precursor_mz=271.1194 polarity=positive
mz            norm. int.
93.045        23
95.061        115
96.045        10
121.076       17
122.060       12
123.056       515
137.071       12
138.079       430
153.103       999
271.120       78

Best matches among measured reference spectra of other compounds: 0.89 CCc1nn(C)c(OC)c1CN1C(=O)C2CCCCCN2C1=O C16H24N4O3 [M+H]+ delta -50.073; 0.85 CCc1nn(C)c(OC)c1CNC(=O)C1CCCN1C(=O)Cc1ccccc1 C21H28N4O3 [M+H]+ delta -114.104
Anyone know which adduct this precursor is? [M+H]+
Calculate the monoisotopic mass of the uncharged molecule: 270.1117
Formula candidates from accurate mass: C6H16ClFN8O (+0.6 ppm), C14H14N4O2 (+1.7 ppm), C12H19N2O3P (-4.5 ppm), C10H22O6S (-5.9 ppm), C13H18O6 (+6.6 ppm); 22 CHNOPSFCl formulas within 10 ppm
Predicted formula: C14H14N4O2
What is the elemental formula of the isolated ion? C14H15N4O2+
What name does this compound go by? 4-cyano-N-ethyl-N-(6-methoxypyridin-3-yl)-1H-pyrrole-2-carboxamide
Top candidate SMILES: CCN(C(=O)c1cc(C#N)c[nH]1)c1ccc(OC)nc1
Which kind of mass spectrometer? Bruker timsTOF Pro 2
Energy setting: stepped 20/40/60 eV
CCS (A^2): 168.4
